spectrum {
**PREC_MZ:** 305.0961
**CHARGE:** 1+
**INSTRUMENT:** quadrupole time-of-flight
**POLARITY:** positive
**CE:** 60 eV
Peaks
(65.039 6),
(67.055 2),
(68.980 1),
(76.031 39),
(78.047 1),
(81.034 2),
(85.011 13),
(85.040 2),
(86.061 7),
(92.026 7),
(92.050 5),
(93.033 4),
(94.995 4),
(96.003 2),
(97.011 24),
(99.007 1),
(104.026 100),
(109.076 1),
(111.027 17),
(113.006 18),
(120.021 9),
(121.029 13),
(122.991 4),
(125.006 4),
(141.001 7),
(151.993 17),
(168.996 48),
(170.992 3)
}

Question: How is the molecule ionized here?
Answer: [M+H]+
Question: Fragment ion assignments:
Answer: 168.996 C7H5O3S+, 151.993 C7H4O2S+, 141.001 C6H5O2S+, 113.006 C5H5OS+, 111.027 C6H7S+, 104.026 C7H4O+, 97.011 C5H5S+, 76.031 C6H4+
Question: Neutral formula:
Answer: C15H16N2O3S
Question: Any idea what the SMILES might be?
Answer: CCS(=O)(=O)c1ccccc1C(=O)Nc1cccc(C)n1
